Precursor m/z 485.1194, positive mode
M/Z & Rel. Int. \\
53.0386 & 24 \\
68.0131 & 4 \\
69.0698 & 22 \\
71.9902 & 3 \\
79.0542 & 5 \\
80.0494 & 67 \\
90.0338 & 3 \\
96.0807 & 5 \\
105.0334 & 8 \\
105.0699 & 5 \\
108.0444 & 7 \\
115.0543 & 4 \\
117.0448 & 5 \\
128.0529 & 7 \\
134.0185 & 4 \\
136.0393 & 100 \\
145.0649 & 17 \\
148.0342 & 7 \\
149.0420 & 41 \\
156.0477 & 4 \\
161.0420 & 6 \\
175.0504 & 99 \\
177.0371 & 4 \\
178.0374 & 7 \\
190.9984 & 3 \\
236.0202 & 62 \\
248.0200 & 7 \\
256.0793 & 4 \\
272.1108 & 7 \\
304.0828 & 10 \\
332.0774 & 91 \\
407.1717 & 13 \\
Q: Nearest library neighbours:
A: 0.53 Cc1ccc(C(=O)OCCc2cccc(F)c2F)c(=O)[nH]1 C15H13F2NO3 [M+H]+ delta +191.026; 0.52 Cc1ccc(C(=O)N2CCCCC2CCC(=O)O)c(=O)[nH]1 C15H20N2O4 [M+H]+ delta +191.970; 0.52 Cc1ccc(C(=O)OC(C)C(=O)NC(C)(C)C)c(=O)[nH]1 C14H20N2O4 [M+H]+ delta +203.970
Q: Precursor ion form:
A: [M+H]+
Q: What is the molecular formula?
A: C24H24N2O5S2
Q: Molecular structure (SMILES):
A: Cc1ccc(C=C2SC(=S)N(CCCCCC(=O)Nc3ccc(C(=O)O)c(O)c3)C2=O)cc1
Q: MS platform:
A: Orbitrap ID-X, MSn scans merged into one pseudo-MS2
Q: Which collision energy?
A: stepped or merged NCE 15/20/40/60
